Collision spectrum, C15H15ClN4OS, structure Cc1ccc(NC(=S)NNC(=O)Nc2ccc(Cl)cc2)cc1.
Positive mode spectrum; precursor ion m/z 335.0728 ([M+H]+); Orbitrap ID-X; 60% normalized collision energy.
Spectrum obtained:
128.0260 999
150.0371 374
108.0805 333
93.0570 208
132.0680 132
106.0649 118
127.0182 117
165.0481 106
123.0261 103
107.0727 100
91.0539 97
75.0008 59
119.0602 46
92.0617 46
109.0645 37
208.0543 36
79.0539 34
138.0371 29
133.0758 21
